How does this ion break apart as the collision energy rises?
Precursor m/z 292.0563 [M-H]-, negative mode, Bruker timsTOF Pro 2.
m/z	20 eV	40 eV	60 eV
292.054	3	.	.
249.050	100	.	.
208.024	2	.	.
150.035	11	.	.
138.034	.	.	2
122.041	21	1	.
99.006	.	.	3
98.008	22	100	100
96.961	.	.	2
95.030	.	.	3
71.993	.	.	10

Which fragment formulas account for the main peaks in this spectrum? 249.050 C12H10FN2OS-; 122.041 C7H5FN-
Formula: C13H12FN3O2S
Name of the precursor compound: 2-(4-fluorophenyl)-2-[(3-methyl-1,2-thiazol-4-yl)formamido]acetamide
SMILES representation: Cc1nscc1C(=O)NC(C(N)=O)c1ccc(F)cc1
